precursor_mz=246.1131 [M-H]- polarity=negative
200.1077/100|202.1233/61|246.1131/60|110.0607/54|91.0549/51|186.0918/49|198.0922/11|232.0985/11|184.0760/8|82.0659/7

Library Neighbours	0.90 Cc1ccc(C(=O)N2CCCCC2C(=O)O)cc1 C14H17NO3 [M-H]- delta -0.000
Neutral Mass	247.1208
Formula	C14H17NO3
Precursor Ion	C14H16NO3-
Neutral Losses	CO2 (carbon dioxide) to 202.1233, CH2O2 (formic acid (or H2O + CO)) to 200.1077
Smiles	Cc1ccccc1C(=O)N1CCCCC1C(=O)O
Name	1-(2-METHYLBENZOYL)PIPERIDINE-2-CARBOXYLIC ACID
Instrument	Orbitrap ID-X
Collision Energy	30% (normalized)
